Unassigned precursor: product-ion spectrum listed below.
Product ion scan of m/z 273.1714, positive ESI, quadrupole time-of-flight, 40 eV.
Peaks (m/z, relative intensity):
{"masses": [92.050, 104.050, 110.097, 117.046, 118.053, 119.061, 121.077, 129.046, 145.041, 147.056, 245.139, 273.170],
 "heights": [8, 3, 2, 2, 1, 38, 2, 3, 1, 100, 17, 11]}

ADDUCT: [M+H]+
FORMULA: C15H20N4O
SMILES: NC1CN(C(=O)c2ccnc3c2CCN3)CC12CCC2
